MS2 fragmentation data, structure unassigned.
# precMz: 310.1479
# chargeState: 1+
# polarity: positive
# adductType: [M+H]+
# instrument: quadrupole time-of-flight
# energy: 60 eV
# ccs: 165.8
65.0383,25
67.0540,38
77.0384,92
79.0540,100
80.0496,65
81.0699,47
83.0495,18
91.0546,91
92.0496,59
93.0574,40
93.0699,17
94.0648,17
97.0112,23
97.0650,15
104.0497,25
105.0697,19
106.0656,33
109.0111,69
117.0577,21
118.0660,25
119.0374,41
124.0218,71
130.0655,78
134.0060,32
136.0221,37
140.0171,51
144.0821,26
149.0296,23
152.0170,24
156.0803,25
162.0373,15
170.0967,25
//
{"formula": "C16H23NO3S", "smiles": "CCS(=O)(=O)c1ccccc1N1CCCC2(CCOC2)C1"}
